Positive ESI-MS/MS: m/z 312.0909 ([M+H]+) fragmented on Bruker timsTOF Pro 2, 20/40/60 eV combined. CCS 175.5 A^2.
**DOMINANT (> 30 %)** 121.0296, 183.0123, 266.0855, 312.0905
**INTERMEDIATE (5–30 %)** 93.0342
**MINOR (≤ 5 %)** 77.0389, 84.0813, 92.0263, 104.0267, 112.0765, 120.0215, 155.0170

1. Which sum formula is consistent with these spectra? C14H17NO5S
2. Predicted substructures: carboxylic acid; amide; sulfone; benzene ring; pyrrolidine
3. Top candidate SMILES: CC1(C(=O)O)CCN(C(=O)c2ccc(S(C)(=O)=O)cc2)C1
